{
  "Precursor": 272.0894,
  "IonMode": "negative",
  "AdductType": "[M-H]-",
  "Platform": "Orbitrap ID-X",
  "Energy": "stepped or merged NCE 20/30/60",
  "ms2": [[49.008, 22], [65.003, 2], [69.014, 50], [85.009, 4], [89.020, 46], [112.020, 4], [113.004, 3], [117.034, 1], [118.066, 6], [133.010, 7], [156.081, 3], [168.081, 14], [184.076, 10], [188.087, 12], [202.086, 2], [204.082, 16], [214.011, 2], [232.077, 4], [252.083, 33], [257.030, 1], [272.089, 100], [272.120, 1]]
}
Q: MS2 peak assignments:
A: 252.083 C13H12F2NO2-; 204.082 C12H11FNO-; 188.087 C12H11FN-; 184.076 C12H10NO-; 168.081 C12H10N-; 118.066 C8H8N-; 89.020 C4H3F2-; 49.008 C4H-
Q: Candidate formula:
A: C13H14F3NO2
Q: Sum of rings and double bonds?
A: 6
Q: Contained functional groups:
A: carboxylic acid; tertiary amine; benzene ring; pyrrolidine; trifluoromethyl
Q: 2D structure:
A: O=C(O)C1CN(Cc2ccccc2)CC1C(F)(F)F
